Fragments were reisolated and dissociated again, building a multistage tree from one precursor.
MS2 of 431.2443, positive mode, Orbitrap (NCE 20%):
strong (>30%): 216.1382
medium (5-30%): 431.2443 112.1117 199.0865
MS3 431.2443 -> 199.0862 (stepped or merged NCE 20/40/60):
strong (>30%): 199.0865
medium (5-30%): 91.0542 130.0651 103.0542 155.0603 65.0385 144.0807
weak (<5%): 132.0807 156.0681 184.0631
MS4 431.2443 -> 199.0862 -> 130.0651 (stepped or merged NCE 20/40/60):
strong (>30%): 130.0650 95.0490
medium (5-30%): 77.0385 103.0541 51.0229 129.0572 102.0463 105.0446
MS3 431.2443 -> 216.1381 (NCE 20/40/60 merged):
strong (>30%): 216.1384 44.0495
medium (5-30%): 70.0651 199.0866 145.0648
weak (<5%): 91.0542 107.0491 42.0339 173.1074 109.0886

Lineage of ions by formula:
C26H31N4O2+ -(C14H20N2O)-> C12H11N2O+ -(C3H3NO)-> C9H8N+
C26H31N4O2+ -(C12H13N3O)-> C14H18NO+
1. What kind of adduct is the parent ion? [M+H]+
2. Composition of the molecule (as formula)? C26H30N4O2
3. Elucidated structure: Cc1ccccc1-n1ncc(C(=O)NC2CC3(CCN(C)CC3)Oc3ccccc32)c1C
